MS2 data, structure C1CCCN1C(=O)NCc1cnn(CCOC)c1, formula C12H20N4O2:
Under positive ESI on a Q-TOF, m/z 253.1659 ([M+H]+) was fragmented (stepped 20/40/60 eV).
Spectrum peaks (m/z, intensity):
#m/z (Th),RelativeIntensity,Ion
127.0872,1000,C6H11N2O+
139.0872,391,C7H11N2O+
98.0604,240,C5H8NO+
182.0933,164,C8H12N3O2+
95.0608,128,C5H7N2+
81.0454,96,C4H5N2+
150.0669,83,C7H8N3O+
107.0607,71,C6H7N2+
Collision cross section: 163.3
